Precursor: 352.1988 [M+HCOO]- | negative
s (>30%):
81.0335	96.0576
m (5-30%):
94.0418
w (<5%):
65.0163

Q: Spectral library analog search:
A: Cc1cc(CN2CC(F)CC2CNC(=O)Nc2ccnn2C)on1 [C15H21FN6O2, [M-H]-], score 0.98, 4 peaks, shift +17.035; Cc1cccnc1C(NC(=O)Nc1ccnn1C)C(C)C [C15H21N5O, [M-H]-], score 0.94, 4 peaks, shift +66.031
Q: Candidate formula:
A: C15H25N5O2
Q: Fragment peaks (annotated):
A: 96.0576 C4H6N3-, 94.0418 C4H4N3-, 81.0335 C5H5O-
Q: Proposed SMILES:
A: CC(C)CC(=O)N1CCC(NC(=O)Nc2ccnn2C)CC1
Q: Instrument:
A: Bruker timsTOF Pro 2
Q: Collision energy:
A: 60 eV
Q: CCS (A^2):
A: 192.1
